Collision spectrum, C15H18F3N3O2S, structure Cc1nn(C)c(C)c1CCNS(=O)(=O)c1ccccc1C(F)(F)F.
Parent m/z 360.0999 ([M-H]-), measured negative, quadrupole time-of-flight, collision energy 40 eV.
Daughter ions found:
#1 91.981   8
#2 141.002   9
#3 145.027   100
#4 160.039   8
#5 161.023   7
#6 208.989   28
#7 224.000   8
#8 290.096   22
Ion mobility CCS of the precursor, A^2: 176.6
